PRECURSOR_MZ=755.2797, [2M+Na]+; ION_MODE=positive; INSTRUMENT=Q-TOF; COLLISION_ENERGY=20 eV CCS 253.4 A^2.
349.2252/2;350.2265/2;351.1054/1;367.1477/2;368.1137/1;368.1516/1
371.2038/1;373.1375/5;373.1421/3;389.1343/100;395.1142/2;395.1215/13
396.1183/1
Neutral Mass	366.1440
Formula	C18H18N6O3
Precursor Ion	C36H36N12NaO6+
Rdbe	13
